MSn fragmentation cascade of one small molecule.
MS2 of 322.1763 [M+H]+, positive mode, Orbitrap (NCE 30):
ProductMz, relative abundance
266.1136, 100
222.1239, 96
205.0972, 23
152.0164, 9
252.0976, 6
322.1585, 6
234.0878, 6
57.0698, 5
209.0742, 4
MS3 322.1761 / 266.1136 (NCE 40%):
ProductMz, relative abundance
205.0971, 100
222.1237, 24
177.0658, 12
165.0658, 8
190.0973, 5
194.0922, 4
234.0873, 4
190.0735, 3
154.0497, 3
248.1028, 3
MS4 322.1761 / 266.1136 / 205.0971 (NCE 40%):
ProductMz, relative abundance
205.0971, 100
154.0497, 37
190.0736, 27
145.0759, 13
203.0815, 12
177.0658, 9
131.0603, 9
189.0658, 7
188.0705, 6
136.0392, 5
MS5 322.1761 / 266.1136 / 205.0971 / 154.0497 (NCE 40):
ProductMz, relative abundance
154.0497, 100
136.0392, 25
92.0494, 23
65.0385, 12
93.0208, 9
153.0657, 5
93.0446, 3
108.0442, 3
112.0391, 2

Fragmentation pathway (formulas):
C16H24N3O4+, minus C4H8 gives C12H16N3O4+, minus CH3NO2 gives C11H13N2O2+
Formula	C16H23N3O4
Smiles	C1C(NC(=O)OC(C)(C)C)CCN1c1ccc(C(=O)OC)cn1
Name	methyl 6-(3-{[(tert-butoxy)carbonyl]amino}pyrrolidin-1-yl)pyridine-3-carboxylate
